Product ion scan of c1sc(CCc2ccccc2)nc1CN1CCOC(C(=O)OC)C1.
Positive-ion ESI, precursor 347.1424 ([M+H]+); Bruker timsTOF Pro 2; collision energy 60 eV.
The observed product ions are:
over 30%: 70.995; 91.054 [C7H7+]; 105.070 [C8H9+]; 128.062; 132.081; 168.081; 202.069 [C12H12NS+]
5 to 30%: 115.054; 154.065; 161.042; 167.073; 187.045 [C11H9NS+]
Collision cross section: 174.4
